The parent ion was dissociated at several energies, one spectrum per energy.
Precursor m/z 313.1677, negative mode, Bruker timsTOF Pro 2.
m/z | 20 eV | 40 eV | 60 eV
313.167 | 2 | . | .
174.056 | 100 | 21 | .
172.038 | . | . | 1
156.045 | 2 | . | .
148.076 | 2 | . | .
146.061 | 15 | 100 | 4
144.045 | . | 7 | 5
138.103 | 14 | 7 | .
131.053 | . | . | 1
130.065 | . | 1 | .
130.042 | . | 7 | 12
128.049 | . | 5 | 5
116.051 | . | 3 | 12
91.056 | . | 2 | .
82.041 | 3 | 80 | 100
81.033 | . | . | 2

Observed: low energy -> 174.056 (C10H8NO2-) base peak; high energy -> 82.041 (C3H4N3-) base peak.
adduct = [M-H]-
fragments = 174.056 C10H8NO2-, 146.061 C9H8NO-, 138.103 C7H12N3-, 130.042 C7H4N3-, 116.051 C8H6N-, 82.041 C3H4N3-
formula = C17H22N4O2
smiles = CCCCn1nccc1NC(=O)NC1c2ccccc2CC1O
